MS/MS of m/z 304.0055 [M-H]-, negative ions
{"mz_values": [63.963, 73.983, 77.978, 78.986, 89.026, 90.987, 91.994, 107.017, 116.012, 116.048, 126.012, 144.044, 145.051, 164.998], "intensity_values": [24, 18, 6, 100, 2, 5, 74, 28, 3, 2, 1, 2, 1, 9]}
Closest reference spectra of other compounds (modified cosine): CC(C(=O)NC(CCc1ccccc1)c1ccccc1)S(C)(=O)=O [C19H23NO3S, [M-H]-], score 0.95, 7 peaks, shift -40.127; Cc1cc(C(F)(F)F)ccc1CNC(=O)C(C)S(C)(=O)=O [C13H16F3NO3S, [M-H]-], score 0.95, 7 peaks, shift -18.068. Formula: C11H12ClNO5S. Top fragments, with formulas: 107.017 C3H7O2S-, 91.994 C2H4O2S-, 90.987 C2H3O2S-, 78.986 CH3O2S-, 77.978 CH2O2S-, 73.983 C2H2OS-, 63.963 O2S-. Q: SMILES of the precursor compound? CC(C(=O)Nc1cc(Cl)cc(C(=O)O)c1)S(C)(=O)=O. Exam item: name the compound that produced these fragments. 3-chloro-5-(2-methanesulfonylpropanamido)benzoic acid. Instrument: Bruker timsTOF Pro 2. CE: 60 eV. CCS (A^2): 165.9.
